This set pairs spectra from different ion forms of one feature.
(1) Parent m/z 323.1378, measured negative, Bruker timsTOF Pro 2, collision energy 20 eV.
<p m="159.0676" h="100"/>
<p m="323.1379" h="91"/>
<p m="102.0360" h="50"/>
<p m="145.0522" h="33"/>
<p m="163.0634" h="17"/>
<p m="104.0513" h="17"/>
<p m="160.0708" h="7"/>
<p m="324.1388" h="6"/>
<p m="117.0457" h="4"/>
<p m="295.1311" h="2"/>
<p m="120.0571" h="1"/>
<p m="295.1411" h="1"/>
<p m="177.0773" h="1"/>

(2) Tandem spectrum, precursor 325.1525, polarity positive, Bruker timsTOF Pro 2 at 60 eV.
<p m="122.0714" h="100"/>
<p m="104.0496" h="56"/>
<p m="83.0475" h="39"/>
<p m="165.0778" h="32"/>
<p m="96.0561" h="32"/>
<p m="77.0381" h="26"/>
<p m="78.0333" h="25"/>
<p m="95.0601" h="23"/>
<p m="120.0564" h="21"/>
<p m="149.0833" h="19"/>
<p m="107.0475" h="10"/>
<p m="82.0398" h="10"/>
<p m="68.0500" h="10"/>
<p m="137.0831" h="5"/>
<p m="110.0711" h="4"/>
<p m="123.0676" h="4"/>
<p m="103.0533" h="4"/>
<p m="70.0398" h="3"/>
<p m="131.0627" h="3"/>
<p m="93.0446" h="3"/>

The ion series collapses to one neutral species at 324.1451 from 323.1378 as [M-H]-; 324.1452 from 325.1525 as [M+H]+.
1. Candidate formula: C15H16N8O
2. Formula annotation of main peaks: from the [M+H]+ precursor, 165.0778 C7H9N4O+; 122.0714 C6H8N3+; 96.0561 C4H6N3+; 83.0475 C5H7O+; 77.0381 C6H5+
3. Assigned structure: O=C(Cn1nnc(-c2ccccc2)n1)NC1CCc2ncnn2C1
